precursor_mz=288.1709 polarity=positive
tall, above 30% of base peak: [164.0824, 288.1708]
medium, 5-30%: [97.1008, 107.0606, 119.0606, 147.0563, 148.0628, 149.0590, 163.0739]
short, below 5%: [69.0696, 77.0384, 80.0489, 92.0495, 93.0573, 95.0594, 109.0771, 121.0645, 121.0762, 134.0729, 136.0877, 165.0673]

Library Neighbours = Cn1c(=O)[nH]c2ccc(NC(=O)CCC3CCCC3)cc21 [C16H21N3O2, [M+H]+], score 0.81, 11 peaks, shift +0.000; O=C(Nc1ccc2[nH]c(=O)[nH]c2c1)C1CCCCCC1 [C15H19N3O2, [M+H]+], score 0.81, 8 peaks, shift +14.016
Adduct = [M+H]+
Neutral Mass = 287.1634
Formula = C16H21N3O2
Groups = amide; benzene ring; imidazole
Smiles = Cn1c(=O)[nH]c2ccc(NC(=O)C3CCCCCC3)cc21
Name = N-(3-methyl-2-oxo-2,3-dihydro-1H-1,3-benzodiazol-5-yl)cycloheptanecarboxamide
Instrument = Bruker timsTOF Pro 2
Collision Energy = 20/40/60 eV combined
Ccs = 175.1
